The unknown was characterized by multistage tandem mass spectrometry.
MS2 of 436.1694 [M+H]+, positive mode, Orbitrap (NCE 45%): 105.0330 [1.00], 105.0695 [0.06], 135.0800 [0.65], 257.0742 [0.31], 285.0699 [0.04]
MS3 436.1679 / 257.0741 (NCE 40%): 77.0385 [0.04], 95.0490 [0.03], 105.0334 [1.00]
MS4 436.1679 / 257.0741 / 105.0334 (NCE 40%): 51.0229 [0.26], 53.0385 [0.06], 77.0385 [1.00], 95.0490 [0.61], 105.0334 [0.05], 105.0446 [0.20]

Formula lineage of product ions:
C24H26N3O3S+, minus C10H13NO2 gives C14H13N2OS+, minus C7H8N2S gives C7H5O+
Q: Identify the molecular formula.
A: C24H25N3O3S
Q: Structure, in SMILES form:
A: COc1ccccc1CCNC(=O)C1CCCc2sc(NC(=O)c3ccccc3)nc21
